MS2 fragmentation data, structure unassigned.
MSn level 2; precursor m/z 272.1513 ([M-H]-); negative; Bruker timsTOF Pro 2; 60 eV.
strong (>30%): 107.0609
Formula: C14H19N5O
Rdbe: 8
Smiles: Cc1ncc(C(=O)NCc2cnn(C)c2)c(C(C)C)n1
